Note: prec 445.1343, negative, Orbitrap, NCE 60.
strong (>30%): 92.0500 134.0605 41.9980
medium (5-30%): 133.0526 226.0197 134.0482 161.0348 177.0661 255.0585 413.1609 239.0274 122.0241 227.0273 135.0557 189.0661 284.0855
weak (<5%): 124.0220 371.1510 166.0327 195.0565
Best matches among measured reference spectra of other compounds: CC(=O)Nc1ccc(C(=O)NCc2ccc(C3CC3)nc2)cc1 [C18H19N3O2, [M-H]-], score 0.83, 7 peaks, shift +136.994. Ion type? [M-H]-. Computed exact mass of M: 446.1413. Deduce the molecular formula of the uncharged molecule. C24H22N4O3S. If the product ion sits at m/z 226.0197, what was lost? C12H15N2O2. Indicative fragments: 41.9980 = cyanate. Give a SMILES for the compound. CCN1C(=O)c2cccnc2Sc2cc(CNC(=O)c3ccc(NC(C)=O)cc3)ccc21. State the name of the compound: 4-ACETAMIDO-N-[(6-ETHYL-5-OXO-5,6-DIHYDROPYRIDO[2,3-B][1,5]BENZOTHIAZEPIN-9-YL)METHYL]BENZAMIDE.
